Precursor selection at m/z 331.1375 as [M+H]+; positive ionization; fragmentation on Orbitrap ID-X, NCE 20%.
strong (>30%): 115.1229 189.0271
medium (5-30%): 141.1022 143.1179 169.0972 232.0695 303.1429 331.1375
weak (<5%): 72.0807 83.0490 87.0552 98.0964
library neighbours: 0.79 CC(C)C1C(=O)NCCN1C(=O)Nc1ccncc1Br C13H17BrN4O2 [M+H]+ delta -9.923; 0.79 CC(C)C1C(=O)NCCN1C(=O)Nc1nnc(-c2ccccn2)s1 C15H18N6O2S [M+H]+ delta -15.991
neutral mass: 330.1304
formula: C14H17F3N4O2
diagnostic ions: 72.0807 = valine immonium
rdbe: 7
smiles: CC(C)C1C(=O)NCCN1C(=O)Nc1ccc(C(F)(F)F)nc1
